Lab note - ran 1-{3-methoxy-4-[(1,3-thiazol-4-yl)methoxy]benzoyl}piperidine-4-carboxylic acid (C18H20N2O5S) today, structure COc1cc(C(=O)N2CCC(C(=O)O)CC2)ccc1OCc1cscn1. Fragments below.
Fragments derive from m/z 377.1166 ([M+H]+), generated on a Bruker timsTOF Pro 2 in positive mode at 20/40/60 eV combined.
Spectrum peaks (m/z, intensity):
70.9956 12
98.0068 62 = C4H4NS+
122.0371 5 = C7H6O2+
128.0714 3 = C6H10NO2+
149.0274 5
151.0400 17 = C8H7O3+
156.0661 9 = C7H10NO3+
205.0197 7 = C10H7NO2S+
233.0148 10
248.0381 100 = C12H10NO3S+
250.0342 5
377.1165 15 = C18H21N2O5S+
